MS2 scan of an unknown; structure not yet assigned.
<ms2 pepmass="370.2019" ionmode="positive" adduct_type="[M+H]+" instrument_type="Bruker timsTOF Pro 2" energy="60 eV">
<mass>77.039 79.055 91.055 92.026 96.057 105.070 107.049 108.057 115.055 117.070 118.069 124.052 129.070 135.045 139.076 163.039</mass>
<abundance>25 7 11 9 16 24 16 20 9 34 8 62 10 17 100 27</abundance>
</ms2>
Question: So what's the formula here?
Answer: C22H27NO4
Question: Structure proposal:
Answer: COc1cc(OC)cc(C(C(=O)O)N2CCc3ccccc3C(C)(C)C2)c1
